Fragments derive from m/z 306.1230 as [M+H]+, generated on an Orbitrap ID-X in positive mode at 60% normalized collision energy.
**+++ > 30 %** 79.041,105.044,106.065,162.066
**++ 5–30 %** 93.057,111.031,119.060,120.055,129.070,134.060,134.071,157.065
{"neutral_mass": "305.1164", "candidate_formulas": "C13H16ClN7 (+0.5 ppm), C18H15N3O2 (-2.3 ppm), C11H20FN5S2 (+4.3 ppm); 18 CHNOPSFCl formulas within 5 ppm", "formula": "C18H15N3O2", "fragments": "162.066 C8H8N3O+; 157.065 C11H9O+; 134.071 C7H8N3+; 129.070 C10H9+; 120.055 C6H6N3+; 105.044 C6H5N2+; 79.041 C5H5N+", "smiles": "O=C(COc1cccc2ccccc12)NN=Cc1cccnc1"}
